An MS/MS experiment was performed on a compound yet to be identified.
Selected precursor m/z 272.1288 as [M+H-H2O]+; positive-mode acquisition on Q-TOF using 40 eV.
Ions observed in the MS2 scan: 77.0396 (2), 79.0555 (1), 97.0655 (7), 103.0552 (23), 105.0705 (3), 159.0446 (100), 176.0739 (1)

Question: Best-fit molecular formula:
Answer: C16H19NO4
Question: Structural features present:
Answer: amide, alcohol, benzene ring, furan
Question: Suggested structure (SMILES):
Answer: Cc1ccc2oc(C(=O)NCC3(O)CCOCC3)cc2c1
